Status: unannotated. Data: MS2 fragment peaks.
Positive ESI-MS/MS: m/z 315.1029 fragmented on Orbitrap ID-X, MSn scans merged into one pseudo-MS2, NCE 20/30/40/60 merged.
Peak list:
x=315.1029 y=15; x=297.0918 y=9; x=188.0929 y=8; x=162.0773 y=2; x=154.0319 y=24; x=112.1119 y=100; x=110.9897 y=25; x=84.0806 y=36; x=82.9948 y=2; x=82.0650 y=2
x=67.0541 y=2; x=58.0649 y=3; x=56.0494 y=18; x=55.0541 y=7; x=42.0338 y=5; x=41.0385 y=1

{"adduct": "[M+H]+", "formula": "C15H20Cl2N2O", "smiles": "CCN1CCCC1CNC(=O)Cc1c(Cl)cccc1Cl"}
